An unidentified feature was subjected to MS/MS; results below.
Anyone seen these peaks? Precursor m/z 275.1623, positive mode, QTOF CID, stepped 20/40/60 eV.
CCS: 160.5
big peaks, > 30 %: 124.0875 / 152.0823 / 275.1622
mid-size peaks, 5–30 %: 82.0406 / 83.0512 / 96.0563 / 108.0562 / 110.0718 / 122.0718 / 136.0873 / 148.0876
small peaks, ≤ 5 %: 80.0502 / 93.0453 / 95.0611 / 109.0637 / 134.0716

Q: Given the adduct [M+H]+, what is the neutral mass? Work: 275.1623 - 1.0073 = 274.1550 Da.
14 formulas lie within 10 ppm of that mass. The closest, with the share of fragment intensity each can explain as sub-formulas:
C10H19FN6O2 -1.2 ppm, 95%
C15H21F3O +2.1 ppm, 93%
C13H18N6O +3.0 ppm, 97%
C11H23N4O2P -3.1 ppm, 90%
C17H22O3 -6.8 ppm, 93%
Tied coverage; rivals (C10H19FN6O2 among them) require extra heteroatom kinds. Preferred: C13H18N6O, +3.0 ppm, RDBE 8.
So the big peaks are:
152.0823 C7H10N3O+, loss of C6H9N3
148.0876 C8H10N3+, loss of C5H9N3O
136.0873 C7H10N3+, loss of C6H9N3O
124.0875 C6H10N3+, loss of C7H9N3O
122.0718 C6H8N3+, loss of C7H11N3O
110.0718 C5H8N3+, loss of C8H11N3O
108.0562 C5H6N3+, loss of C8H13N3O
Thus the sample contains N,4-dimethyl-N-{[(2S,3S)-3-(1H-1,2,4-triazol-5-yl)oxolan-2-yl]methyl}pyrimidin-2-amine (C13H18N6O), drawn as Cc1ccnc(N(C)CC2OCCC2c2ncn[nH]2)n1.
